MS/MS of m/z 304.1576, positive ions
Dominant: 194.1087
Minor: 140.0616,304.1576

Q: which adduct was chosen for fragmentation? [M+H]+. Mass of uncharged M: 303.1495. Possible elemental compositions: C7H20ClF2N9 (+1.6 ppm), C15H18FN5O (+2.6 ppm), C13H23FN3O2P (-2.9 ppm), C14H23ClFN3O (-3.4 ppm), C15H21N5S (-4.8 ppm); 11 CHNOPSFCl formulas within 5 ppm. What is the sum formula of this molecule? C15H18FN5O. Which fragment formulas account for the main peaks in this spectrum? 194.1087 C10H13FN3+. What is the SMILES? Cc1cnc(OCC2CCCN(c3ncc(F)cn3)C2)nc1. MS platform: Orbitrap ID-X. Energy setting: NCE 15.
